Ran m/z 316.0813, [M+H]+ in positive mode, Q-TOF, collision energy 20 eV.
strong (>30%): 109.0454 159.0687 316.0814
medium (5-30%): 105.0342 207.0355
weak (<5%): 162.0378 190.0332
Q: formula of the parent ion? C17H15FNO2S+. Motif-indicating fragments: 109.0454 = fluorobenzyl. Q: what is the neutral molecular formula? C17H14FNO2S. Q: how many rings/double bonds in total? 11. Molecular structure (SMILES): O=S(Cc1cccc(F)c1)Cc1cc(-c2ccccc2)on1.
